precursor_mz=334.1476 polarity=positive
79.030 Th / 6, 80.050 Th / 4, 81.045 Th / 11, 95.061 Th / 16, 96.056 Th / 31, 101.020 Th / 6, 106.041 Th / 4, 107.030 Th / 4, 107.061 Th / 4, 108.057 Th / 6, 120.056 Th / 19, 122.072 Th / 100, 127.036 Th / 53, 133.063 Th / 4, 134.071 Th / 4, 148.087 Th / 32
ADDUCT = [M+H]+
NEUTRAL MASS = 333.1401
FORMULA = C16H17F2N5O
SMILES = c1cnnc(N2CCN(C(=O)NCc3ccc(F)c(F)c3)CC2)c1
INSTRUMENT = Bruker timsTOF Pro 2
COLLISION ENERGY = 60 eV
CCS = 164.7
